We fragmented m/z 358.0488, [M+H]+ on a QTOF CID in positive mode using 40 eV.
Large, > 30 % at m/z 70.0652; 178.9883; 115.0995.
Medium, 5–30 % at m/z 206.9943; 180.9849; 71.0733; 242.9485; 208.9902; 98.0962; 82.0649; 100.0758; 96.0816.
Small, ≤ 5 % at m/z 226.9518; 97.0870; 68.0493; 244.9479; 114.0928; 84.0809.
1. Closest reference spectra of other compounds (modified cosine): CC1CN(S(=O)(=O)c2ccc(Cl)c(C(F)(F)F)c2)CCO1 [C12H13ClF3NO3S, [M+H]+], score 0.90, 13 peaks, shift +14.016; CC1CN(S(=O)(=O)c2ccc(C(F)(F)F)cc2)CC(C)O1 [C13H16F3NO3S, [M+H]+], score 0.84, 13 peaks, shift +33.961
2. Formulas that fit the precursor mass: C13H15ClF3NO3S (+0.6 ppm), C12H7N9O3S (+6.4 ppm), C11H9ClFN7O4 (+7.5 ppm); 132 CHNOPSFCl formulas within 10 ppm
3. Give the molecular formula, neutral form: C13H15ClF3NO3S
4. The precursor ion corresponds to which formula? C13H16ClF3NO3S+
5. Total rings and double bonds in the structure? 5
6. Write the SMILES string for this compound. CC1CN(S(=O)(=O)c2ccc(Cl)c(C(F)(F)F)c2)CC(C)O1
